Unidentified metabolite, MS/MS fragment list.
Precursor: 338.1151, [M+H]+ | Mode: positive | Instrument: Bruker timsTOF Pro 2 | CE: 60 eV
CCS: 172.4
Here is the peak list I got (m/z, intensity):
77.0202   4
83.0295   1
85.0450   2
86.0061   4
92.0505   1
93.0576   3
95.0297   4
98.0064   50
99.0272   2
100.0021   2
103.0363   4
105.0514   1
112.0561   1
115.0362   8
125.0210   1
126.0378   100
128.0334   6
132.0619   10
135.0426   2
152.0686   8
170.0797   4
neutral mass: 337.1072
fragments: 170.0797 C6H11F3NO+; 152.0686 C6H9F3N+; 132.0619 C6H8F2N+; 115.0362 C3H6F3O+; 103.0363 C5H5F2+; 98.0064 C4H4NS+; 95.0297 C3H5F2O+; 77.0202 C3H3F2+
formula: C13H18F3N3O2S
smiles: CCC(NC(=O)N1CCC(O)(C(F)(F)F)CC1)c1nccs1
